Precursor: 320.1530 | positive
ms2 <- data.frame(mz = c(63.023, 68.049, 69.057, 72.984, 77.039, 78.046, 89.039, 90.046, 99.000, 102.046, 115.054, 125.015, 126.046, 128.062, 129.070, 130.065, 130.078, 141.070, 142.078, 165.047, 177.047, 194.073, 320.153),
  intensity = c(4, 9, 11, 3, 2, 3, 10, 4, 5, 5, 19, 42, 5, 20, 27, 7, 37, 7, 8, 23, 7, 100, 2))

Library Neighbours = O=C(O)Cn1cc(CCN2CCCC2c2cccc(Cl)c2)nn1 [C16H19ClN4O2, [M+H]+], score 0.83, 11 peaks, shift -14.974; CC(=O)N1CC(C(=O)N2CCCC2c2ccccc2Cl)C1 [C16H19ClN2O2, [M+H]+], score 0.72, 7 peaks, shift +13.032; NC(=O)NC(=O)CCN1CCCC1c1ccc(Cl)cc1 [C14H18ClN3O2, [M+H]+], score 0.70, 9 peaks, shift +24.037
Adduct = [M+H]+
Formula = C17H22ClN3O
Smiles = n1nc(CN2CCCC2c2ccccc2Cl)oc1C(C)(C)C
Instrument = Orbitrap ID-X, MSn scans merged into one pseudo-MS2
Collision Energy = merged NCE 20/30/40/60
